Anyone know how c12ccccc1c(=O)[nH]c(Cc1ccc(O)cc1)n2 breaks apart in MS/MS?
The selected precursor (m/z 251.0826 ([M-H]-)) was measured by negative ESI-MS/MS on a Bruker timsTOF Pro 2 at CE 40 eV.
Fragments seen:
115.0286/0.020 C7H3N2-
116.0370/0.108 C7H4N2-
131.0372/0.996
132.0449/1.000
145.0400/0.069 C8H5N2O-
157.0406/0.061 C9H5N2O-
158.0488/0.528 C9H6N2O-
208.0645/0.067
248.0607/0.020
249.0642/0.021
251.0824/0.095 C15H11N2O2-
Collision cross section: 172.0
